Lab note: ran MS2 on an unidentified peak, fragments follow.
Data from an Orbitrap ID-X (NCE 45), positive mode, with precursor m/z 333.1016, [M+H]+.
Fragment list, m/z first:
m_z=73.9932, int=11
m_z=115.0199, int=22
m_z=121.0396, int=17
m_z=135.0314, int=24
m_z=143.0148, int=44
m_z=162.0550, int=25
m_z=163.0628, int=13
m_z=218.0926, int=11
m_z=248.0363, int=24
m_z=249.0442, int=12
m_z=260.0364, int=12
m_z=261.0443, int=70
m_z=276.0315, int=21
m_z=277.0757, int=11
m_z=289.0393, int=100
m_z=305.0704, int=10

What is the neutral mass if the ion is [M+H]+? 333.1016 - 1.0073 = 332.0943 Da.
5 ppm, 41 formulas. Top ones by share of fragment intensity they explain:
C15H16N4O3S 0.0 ppm, 100%
C9H15F3N4O6 -0.1 ppm, 80%
C14H18ClFN2O4 +1.2 ppm, 90%
The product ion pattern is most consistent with C15H16N4O3S (mass error 0.0 ppm, RDBE 10).
MS2 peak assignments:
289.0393 C12H9N4O3S+, loss of C3H8
277.0757 C12H13N4O2S+, loss of C3H4O
276.0315 C11H8N4O3S+, loss of C4H9
261.0443 C11H9N4O2S+, loss of C4H8O
249.0442 C10H9N4O2S+, loss of C5H8O
Structural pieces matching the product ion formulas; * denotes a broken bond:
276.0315 *Oc1cccc(-c2nn3c(=O)c(C)nnc3s2)c1O*
Annotated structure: 7-(2,3-diethoxyphenyl)-3-methyl-4H-[1,3,4]thiadiazolo[2,3-c][1,2,4]triazin-4-one (C15H16N4O3S), C(C)Oc1c(OCC)cccc1-c1nn2c(=O)c(C)nnc2s1
